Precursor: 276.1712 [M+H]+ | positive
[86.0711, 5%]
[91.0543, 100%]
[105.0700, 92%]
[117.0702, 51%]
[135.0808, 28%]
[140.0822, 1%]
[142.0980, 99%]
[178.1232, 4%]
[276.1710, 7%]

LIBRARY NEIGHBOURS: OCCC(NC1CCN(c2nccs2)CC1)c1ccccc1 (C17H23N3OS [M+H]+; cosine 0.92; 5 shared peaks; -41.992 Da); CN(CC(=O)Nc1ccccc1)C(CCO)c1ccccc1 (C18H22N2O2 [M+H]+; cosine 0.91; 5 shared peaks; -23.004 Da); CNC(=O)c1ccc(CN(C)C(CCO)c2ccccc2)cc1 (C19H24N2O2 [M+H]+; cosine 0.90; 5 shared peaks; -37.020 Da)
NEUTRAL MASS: 275.1634
CANDIDATE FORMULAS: C15H21N3O2 (+2.0 ppm), C12H22FN3O3 (-2.2 ppm), C10H21F4N3O (+6.7 ppm), C8H18FN9O (+7.6 ppm); 8 CHNOPSFCl formulas within 10 ppm
FORMULA: C15H21N3O2
PRECURSOR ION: C15H22N3O2+
NAME: 3-{[(5-ethyl-1,2,4-oxadiazol-3-yl)methyl](methyl)amino}-3-phenylpropan-1-ol
SMILES: CCc1nc(CN(C)C(CCO)c2ccccc2)no1
INSTRUMENT: Bruker timsTOF Pro 2
COLLISION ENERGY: 20 eV
CCS: 163.2
